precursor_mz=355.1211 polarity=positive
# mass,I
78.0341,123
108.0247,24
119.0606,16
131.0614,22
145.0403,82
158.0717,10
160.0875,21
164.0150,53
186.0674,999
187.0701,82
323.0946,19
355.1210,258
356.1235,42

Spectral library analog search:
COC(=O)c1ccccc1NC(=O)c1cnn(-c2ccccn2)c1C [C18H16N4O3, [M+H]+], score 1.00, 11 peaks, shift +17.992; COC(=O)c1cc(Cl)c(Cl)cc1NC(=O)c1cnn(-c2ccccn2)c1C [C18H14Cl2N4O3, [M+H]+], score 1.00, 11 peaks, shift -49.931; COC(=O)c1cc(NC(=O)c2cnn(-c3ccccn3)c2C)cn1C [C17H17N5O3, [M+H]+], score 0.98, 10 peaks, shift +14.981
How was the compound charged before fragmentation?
[M+H]+
Neutral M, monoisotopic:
354.1128
Formulas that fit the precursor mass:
C10H22N6O4S2 (-1.6 ppm), C18H15FN4O3 (+2.8 ppm), C12H16FN8O2P (+5.8 ppm), C13H18N6O4S (+7.9 ppm); 94 CHNOPSFCl formulas within 10 ppm
Molecular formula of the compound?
C18H15FN4O3
Single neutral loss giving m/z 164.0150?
C10H13N3O
Anyone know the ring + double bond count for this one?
13
Annotated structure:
COC(=O)c1cc(F)ccc1NC(=O)c1cnn(-c2ccccn2)c1C
Instrument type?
Bruker timsTOF Pro 2
Energy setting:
20/40/60 eV combined
Collision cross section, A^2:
184.8
